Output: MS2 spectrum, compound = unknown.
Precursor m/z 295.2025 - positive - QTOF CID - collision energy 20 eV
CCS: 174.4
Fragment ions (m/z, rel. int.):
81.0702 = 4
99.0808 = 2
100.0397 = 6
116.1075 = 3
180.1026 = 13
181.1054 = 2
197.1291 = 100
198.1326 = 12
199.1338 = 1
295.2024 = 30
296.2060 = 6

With [M+H]+ as the ion type, we get M = 295.2025 - 1.0073 = 294.1952.
Entry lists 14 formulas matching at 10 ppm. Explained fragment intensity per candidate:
C16H26N2O3 +3.0 ppm, 86%
C11H27ClN6O +5.9 ppm, 12%
C9H23FN8O2 +8.2 ppm, 85%
Taking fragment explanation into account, C16H26N2O3 ranks highest (+3.0 ppm; RDBE 5).
Major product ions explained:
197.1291 C10H17N2O2+, loss of C6H10O
180.1026 C10H14NO2+, loss of C6H13NO
116.1075 C6H14NO+, loss of C10H13NO2
100.0397 C4H6NO2+, loss of C12H21NO
81.0702 C6H9+, loss of C10H18N2O3
The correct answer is N-[4-(2,5-dioxopyrrolidin-1-yl)cyclohexyl]-4-methylpentanamide, C16H26N2O3, SMILES CC(C)CCC(=O)NC1CCC(N2C(=O)CCC2=O)CC1.
